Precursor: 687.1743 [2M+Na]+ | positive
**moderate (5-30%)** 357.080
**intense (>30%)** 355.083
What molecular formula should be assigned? C17H17ClN2O3
Rings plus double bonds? 10
Instrument: Bruker timsTOF Pro 2
Which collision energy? 40 eV
CCS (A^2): 254.7
